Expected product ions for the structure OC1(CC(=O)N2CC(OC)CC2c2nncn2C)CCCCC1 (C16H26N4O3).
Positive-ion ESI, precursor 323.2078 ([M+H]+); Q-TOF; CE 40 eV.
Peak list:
- 30-100%: 84.0560 [C3H6N3+], 100.0760 [C5H10NO+]
- 5-30%: 190.1235 [C12H16NO+], 123.0807 [C8H11O+], 95.0858 [C7H11+], 183.1246 [C8H15N4O+], 68.0498 [C4H6N+], 222.1496 [C13H20NO2+]
CCS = 175.1
